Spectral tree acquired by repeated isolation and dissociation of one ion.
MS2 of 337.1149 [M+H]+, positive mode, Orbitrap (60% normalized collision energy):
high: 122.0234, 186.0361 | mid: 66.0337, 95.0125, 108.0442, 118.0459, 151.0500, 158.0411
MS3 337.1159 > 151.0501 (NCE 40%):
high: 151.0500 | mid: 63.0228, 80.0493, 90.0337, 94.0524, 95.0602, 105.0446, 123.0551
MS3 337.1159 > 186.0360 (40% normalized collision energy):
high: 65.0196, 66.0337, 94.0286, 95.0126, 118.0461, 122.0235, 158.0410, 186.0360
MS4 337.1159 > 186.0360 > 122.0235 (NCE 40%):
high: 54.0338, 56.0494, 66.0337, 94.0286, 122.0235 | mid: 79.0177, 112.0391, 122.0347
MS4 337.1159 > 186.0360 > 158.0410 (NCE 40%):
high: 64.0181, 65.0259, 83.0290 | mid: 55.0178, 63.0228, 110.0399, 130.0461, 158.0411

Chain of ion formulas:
C17H16F3N2O2+ -(C10H9F3)-> C7H7N2O2+
C17H16F3N2O2+ -(C9H10FN)-> C8H6F2NO2+ -(C2H2F2)-> C6H4NO2+
C17H16F3N2O2+ -(C9H10FN)-> C8H6F2NO2+ -(CO)-> C7H6F2NO+
{"formula": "C17H15F3N2O2", "smiles": "O=C(c1ccc(OCC(F)F)nc1)N1CCC1c1cccc(F)c1", "name": "2-(2,2-difluoroethoxy)-5-[2-(3-fluorophenyl)azetidine-1-carbonyl]pyridine"}
